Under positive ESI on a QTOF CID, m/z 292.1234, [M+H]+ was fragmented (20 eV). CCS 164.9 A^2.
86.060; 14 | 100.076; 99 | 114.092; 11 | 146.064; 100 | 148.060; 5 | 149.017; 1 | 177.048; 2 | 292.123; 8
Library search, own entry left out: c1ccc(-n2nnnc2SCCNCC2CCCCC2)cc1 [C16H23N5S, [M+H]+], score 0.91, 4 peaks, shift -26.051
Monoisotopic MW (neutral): 291.1154
Predicted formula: C13H17N5OS
Formula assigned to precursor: C13H18N5OS+
Label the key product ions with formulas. 146.064 C6H12NOS+, 114.092 C6H12NO+, 100.076 C5H10NO+, 86.060 C4H8NO+
Which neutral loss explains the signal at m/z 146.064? C7H6N4
Which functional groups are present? tertiary amine; thioether; benzene ring; morpholine
Which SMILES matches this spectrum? c1ccc(-n2nnnc2SCCN2CCOCC2)cc1
